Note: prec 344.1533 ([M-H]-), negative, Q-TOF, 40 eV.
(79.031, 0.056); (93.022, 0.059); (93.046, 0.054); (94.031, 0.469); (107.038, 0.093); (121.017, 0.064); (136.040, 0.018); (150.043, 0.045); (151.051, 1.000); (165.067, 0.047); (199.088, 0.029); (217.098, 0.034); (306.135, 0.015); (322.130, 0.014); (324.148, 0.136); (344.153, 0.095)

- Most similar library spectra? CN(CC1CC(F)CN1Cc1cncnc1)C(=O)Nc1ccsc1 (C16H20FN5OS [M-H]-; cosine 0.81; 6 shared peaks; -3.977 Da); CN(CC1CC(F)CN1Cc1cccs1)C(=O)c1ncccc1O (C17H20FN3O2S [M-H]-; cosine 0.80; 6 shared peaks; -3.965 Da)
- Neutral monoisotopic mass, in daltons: 345.1601
- Top-ranked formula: C17H20FN5O2
- Assign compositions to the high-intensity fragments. 324.148 C17H18N5O2-; 151.051 C7H7N2O2-; 79.031 C4H3N2-
- So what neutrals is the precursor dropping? FH (hydrogen fluoride) to 324.148
- Note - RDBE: 10
- functional_groups: amide, tertiary amine, pyridine, pyrrolidine, pyrimidine
- Please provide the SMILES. CN(CC1CC(F)CN1Cc1cncnc1)C(=O)c1cccnc1O
